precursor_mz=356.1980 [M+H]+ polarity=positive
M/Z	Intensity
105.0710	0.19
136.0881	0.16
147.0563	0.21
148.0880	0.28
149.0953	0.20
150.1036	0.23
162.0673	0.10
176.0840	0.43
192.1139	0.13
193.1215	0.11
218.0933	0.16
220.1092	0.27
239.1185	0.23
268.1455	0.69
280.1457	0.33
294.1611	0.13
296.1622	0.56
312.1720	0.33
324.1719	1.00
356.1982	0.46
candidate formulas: C13H31ClN5O2P (+0.9 ppm), C17H32ClF2NS (-1.4 ppm), C10H26FN9O2S (-2.0 ppm), C20H25N3O3 (+3.2 ppm), C18H27F2N3S (+3.8 ppm); 42 CHNOPSFCl formulas within 10 ppm
formula: C20H25N3O3
groups: amide; methoxy; benzene ring; pyridine; morpholine
smiles: COCc1cccc(CC(=O)Nc2ccc(N3CCOCC3)nc2C)c1
instrument: Bruker timsTOF Pro 2
collision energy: 40 eV
ccs: 193.5
